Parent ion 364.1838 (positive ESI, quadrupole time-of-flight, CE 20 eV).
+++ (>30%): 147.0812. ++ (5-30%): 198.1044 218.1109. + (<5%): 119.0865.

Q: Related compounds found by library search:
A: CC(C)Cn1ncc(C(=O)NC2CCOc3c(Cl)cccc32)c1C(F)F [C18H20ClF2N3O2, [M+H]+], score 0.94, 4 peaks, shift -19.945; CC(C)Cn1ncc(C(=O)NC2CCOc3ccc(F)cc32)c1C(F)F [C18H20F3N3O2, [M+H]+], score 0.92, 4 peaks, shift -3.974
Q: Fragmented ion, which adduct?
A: [M+H]+
Q: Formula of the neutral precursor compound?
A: C19H23F2N3O2
Q: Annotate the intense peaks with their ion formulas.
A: 218.1109 C9H14F2N3O+
Q: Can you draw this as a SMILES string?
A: Cc1cccc2c1OCCC2NC(=O)c1cnn(CC(C)C)c1C(F)F
